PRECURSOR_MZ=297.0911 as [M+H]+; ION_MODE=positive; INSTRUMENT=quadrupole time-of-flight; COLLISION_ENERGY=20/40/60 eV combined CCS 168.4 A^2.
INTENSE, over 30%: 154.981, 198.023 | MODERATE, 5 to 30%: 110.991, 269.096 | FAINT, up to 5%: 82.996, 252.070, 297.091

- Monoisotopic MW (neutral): 296.0831
- What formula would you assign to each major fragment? 269.096 C12H17N2O3S+; 198.023 C8H8NO3S+; 154.981 C6H3O3S+; 110.991 C5H3OS+; 82.996 C4H3S+
- Fragment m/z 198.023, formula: C8H8NO3S+
- Which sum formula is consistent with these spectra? C13H16N2O4S
- Number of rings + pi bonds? 7
- What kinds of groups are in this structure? carboxylic acid, amide, lactam, piperazine, thiophene
- Putative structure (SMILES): CC(C)C1C(=O)NCCN1C(=O)c1ccc(C(=O)O)s1
- So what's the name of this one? 5-[3-oxo-2-(propan-2-yl)piperazine-1-carbonyl]thiophene-2-carboxylic acid
